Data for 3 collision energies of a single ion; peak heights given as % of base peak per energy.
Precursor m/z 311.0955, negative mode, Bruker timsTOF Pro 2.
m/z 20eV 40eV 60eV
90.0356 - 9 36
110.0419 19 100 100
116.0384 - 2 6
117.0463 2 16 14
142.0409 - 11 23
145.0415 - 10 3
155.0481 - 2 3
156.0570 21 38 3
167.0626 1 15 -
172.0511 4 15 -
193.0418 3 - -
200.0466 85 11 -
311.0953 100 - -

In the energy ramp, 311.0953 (C16H12FN4O2-) starts as the base peak and 110.0419 (C6H5FN-) ends as it.
Question: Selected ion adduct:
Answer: [M-H]-
Question: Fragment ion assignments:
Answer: 200.0466 C10H6N3O2-; 172.0511 C9H6N3O-; 167.0626 C8H8FN2O-; 156.0570 C9H6N3-; 142.0409 C8H4N3-; 117.0463 C7H5N2-; 110.0419 C6H5FN-
Question: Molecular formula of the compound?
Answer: C16H13FN4O2
Question: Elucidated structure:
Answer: O=C(CNC(=O)c1ccc2[nH]ncc2c1)Nc1cccc(F)c1
